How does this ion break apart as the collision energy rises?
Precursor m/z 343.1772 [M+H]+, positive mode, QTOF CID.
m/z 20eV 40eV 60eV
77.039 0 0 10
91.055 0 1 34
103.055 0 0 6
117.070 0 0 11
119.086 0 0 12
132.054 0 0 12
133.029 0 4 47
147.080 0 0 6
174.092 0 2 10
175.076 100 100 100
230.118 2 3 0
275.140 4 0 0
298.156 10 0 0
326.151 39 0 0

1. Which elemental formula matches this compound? C18H22N4O3
2. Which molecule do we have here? 2-[(2,2-dimethyl-2,3-dihydro-1-benzofuran-5-yl)formamido]-2-methyl-3-(1H-pyrazol-1-yl)propanamide
3. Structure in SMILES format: CC1(C)Cc2cc(C(=O)NC(C)(Cn3cccn3)C(N)=O)ccc2O1
